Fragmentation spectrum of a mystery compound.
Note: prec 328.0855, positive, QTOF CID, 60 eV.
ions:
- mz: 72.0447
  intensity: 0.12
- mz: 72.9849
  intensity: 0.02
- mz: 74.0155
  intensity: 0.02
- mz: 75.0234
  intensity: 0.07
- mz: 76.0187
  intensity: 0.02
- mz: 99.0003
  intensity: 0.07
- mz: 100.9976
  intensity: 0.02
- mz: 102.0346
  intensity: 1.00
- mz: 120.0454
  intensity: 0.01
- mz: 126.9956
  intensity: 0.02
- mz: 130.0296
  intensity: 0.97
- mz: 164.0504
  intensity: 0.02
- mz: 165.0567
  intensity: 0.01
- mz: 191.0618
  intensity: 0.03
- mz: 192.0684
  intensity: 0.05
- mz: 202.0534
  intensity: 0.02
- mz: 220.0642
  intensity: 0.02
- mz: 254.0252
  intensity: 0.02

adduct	[M+H]+
formula	C17H14ClN3O2
name	2-chloro-5-(3-cyanobenzamido)-N,N-dimethylbenzamide
smiles	CN(C)C(=O)c1cc(NC(=O)c2cccc(C#N)c2)ccc1Cl
